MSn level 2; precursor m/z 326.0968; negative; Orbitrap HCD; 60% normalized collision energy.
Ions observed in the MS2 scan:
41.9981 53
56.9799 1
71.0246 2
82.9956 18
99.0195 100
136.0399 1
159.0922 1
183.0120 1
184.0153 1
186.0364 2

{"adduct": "[M-H]-", "formula": "C17H17N3O2S", "smiles": "s1cccc1C(=O)NCC(=O)NCCc1c[nH]c2ccccc12"}
